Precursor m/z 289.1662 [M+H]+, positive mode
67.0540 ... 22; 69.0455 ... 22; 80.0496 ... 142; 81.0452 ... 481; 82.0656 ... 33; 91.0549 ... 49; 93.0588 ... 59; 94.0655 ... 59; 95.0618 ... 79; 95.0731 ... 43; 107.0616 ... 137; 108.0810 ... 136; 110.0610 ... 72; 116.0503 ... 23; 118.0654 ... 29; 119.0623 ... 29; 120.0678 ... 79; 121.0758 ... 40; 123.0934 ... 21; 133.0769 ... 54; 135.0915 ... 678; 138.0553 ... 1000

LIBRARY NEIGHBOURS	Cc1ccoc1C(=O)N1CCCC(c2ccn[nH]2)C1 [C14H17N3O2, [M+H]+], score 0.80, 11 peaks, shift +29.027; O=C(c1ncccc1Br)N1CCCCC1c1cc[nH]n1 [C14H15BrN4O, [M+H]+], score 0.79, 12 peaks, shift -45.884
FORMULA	C15H20N4O2
RDBE	8
SMILES	CC(C)c1cc(C(=O)N2CCCCC2c2cn[nH]c2)no1
INSTRUMENT	Bruker timsTOF Pro 2
COLLISION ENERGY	40 eV
CCS	170.1
